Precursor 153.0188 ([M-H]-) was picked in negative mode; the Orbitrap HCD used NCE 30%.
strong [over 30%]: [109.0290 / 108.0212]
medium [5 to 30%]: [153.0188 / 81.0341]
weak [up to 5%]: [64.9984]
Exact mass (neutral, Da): 154.0266. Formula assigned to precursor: C7H5O4-. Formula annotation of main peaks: 109.0290 C6H5O2-, 108.0212 C6H4O2-, 81.0341 C5H5O-. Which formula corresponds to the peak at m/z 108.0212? C6H4O2-. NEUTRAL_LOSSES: CO2 (carbon dioxide) to 109.0290. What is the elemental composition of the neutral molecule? C7H6O4. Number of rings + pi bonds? 5. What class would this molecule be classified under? Benzenoids > Benzene and substituted derivatives > Benzoic acids and derivatives. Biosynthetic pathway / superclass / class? Shikimates and Phenylpropanoids > Phenolic acids (C6-C1). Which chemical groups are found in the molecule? carboxylic acid; phenol; benzene ring. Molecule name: 2,5-DIHYDROXYBENZOIC ACID. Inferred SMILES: O=C(O)c1cc(O)ccc1O. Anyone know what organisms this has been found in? Salvia officinalis, Vitis vinifera, Scrophularia frutescens, Salvia rosmarinus and others.
